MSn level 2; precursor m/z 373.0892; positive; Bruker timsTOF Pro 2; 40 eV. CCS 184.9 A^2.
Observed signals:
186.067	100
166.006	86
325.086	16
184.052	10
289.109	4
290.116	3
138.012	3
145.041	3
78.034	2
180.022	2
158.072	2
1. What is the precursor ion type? [M+H]+
2. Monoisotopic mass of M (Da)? 372.0812
3. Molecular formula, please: C18H17ClN4OS
4. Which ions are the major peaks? 325.086 C17H14ClN4O+; 290.116 C17H14N4O+; 289.109 C17H13N4O+; 186.067 C10H8N3O+
5. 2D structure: CSCc1cc(NC(=O)c2cnn(-c3ccccn3)c2C)ccc1Cl
6. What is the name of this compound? N-{4-chloro-3-[(methylsulfanyl)methyl]phenyl}-5-methyl-1-(pyridin-2-yl)-1H-pyrazole-4-carboxamide
